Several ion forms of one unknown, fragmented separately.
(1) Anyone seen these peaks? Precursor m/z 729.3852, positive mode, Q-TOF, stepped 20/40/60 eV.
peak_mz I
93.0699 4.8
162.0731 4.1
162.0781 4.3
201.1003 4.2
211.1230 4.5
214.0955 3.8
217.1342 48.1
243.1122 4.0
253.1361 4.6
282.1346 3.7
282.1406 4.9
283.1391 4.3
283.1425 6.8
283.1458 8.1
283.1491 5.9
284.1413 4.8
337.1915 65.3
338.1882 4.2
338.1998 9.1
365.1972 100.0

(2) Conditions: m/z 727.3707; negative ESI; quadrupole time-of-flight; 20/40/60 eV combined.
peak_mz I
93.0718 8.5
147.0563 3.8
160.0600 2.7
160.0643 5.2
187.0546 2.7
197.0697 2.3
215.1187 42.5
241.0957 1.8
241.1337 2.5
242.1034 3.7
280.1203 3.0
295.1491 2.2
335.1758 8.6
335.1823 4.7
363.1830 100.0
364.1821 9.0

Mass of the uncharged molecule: 364.1890 from 729.3852 as [2M+H]+, 364.1890 from 727.3707 as [2M-H]-.
{"formula": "C21H24N4O2", "fragments": "from the [2M-H]- precursor, 363.1830 C21H23N4O2-; 335.1758 C21H23N2O2-; 215.1187 C13H15N2O-; 147.0563 C8H7N2O-; 93.0718 C7H9-", "smiles": "C1CC(=O)N(CC2CC2)c2ccc(NC(=O)CCC3(CCC#C)N=N3)cc21"}
